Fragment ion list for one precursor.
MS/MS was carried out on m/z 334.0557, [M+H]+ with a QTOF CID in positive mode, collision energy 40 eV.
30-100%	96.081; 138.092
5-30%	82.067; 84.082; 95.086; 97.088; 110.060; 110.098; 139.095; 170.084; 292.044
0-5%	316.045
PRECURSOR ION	C15H17BrN3O+
DIAGNOSTIC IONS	84.082 = tetrahydropyridinium (piperidine type)
FORMULA	C15H16BrN3O
RDBE	9
GROUPS	lactam, aniline nitrogen, nitrile, benzene ring, piperidine, aryl bromide
SMILES	N#Cc1cc(Br)ccc1NC1CC(=O)N2CCCCC12
NAME	5-bromo-2-[(3-oxo-octahydroindolizin-1-yl)amino]benzonitrile
